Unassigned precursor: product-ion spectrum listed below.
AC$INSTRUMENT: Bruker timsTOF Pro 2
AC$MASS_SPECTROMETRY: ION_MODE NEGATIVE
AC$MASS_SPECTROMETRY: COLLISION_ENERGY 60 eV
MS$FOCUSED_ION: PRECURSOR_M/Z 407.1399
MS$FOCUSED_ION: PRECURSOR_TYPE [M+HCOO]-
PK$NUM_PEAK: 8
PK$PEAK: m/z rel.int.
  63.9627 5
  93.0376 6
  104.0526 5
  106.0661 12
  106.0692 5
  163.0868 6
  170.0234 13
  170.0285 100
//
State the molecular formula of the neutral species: C17H22N4O3S
Translate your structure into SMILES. CNC(=O)c1ccc(S(=O)(=O)N(C)Cc2cn3c(n2)CCCC3)cc1
